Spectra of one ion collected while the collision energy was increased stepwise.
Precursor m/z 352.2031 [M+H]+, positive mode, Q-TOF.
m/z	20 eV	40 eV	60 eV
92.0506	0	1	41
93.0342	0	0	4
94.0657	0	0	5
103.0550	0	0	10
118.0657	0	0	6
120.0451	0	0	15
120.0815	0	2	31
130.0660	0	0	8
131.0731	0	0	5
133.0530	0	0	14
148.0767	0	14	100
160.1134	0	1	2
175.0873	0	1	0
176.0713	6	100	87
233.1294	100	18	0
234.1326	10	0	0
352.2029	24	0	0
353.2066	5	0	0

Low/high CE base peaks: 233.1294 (C13H17N2O2+) / 148.0767 (C9H10NO+).
{"formula": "C21H25N3O2", "smiles": "CCC(=O)Nc1cccc(C(=O)NCC(C)N2CCc3ccccc32)c1"}
